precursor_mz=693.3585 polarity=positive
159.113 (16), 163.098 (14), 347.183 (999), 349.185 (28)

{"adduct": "[2M+H]+", "formula": "C16H22N6O3", "smiles": "COC(=O)N1CCCC(NC(=O)Nc2cnc3c(c2)c(C)nn3C)C1", "instrument": "Bruker timsTOF Pro 2", "collision_energy": "20 eV", "ccs": "255.1"}
